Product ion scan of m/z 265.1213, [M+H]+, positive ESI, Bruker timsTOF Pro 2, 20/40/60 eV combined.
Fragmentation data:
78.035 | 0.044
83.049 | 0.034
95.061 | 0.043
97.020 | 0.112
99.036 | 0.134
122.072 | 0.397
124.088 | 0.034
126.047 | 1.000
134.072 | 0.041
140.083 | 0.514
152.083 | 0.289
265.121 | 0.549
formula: C11H13FN6O
smiles: Fc1cnc(NCC2CCOC2c2ncn[nH]2)nc1
